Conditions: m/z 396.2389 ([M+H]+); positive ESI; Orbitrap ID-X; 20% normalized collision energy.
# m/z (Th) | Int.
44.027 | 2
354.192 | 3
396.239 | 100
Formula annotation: C22H29N5O2
Enter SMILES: CC(C)n1c(N2CC3CN(C(=O)C4CCC(=O)NC4)CC3C2)nc2ccccc21
